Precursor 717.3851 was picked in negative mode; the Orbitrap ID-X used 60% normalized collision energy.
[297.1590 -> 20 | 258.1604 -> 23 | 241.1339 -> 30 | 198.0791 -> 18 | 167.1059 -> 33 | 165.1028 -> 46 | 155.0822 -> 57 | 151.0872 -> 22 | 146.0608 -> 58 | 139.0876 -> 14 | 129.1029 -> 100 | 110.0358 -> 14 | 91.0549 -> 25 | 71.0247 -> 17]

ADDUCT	[M+HCOO]-
FORMULA	C39H52N4O6
RDBE	16
SMILES	C(C)(C)(C)OC(=O)NC(Cc1ccccc1)C(O)CC(Cc1ccccc1)C(=O)NC(CC(C)C)C(=O)NC(Cc1ccccc1)C(N)=O
